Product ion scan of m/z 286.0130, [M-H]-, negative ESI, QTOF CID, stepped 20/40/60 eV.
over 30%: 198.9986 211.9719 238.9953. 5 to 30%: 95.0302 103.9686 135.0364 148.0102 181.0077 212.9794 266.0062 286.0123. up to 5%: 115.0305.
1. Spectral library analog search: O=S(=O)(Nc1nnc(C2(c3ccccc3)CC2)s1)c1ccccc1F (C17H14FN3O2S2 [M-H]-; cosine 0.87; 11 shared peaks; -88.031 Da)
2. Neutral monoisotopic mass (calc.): 287.0198
3. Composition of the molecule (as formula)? C10H10FN3O2S2
4. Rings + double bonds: 7
5. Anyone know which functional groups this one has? sulfonamide, benzene ring, aryl fluoride
6. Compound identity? N-(5-ethyl-1,3,4-thiadiazol-2-yl)-2-fluorobenzene-1-sulfonamide
7. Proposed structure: n1nc(NS(=O)(=O)c2ccccc2F)sc1CC
